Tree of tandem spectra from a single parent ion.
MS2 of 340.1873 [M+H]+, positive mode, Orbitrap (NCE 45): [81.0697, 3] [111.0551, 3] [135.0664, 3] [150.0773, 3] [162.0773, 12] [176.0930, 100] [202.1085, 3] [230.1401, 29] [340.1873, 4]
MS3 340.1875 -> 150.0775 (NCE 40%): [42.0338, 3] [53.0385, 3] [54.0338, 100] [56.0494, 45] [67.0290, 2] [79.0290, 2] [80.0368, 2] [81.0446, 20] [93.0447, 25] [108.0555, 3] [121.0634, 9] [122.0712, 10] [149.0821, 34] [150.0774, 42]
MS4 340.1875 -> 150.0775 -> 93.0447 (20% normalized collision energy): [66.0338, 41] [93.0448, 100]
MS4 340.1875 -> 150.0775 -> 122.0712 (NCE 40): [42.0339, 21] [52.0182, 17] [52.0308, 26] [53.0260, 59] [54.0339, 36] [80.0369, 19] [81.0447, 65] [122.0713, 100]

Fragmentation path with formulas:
C17H22N7O+ -(C11H14N2O)-> C6H8N5+ -(CH3N3)-> C5H5N2+
C17H22N7O+ -(C11H14N2O)-> C6H8N5+ -(N2)-> C6H8N3+
What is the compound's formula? C17H21N7O
Structure, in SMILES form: Cc1cnc(OCC2CCCN(c3ccc4nnc(C)n4n3)C2)nc1
